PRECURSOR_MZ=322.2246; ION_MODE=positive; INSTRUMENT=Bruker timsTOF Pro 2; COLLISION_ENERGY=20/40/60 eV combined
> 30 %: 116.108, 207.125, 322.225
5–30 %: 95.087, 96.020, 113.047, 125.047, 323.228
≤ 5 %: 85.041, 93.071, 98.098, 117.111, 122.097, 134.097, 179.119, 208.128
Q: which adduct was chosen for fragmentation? [M+H]+
Candidate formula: C16H27N5O2
Translate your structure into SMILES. CC1(C)CN(C2(CNC(=O)c3c[nH]nn3)CCCCC2)CCO1
